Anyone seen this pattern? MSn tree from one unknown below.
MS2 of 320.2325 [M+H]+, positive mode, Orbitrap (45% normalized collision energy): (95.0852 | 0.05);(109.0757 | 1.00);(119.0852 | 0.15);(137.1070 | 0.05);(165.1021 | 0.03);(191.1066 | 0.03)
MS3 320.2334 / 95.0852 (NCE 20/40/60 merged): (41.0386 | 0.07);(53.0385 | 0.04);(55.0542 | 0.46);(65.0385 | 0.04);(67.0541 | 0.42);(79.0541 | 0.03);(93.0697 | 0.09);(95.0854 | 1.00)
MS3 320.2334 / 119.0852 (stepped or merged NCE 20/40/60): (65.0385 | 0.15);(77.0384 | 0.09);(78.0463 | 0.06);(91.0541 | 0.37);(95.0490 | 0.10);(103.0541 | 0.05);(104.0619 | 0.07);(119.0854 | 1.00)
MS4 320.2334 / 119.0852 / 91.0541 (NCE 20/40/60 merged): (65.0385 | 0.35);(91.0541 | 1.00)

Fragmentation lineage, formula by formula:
C18H30N3O2+, minus C11H19N3O2 gives C7H11+
C18H30N3O2+, minus C9H19N3O2 gives C9H11+, minus C2H4 gives C7H7+
Question: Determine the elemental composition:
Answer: C18H29N3O2
Question: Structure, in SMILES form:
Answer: Cc1n[nH]c(C)c1CC(C)C(=O)NC1CCCC12CCOCC2
